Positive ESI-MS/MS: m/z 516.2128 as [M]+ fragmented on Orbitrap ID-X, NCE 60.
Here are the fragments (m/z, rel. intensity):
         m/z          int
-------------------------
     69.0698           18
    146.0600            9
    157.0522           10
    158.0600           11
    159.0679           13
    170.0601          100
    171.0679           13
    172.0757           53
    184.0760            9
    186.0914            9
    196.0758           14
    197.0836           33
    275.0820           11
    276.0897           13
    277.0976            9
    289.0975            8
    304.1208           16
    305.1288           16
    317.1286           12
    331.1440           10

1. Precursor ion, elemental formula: C29H30N3O6+
2. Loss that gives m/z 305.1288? C10H13NO4
3. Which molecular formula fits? C29H30N3O6+
4. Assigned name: CY2-SE
5. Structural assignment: CCN1C(=CC=Cc2oc3ccccc3[n+]2CCCCCC(=O)ON2C(=O)CCC2=O)Oc2ccccc21
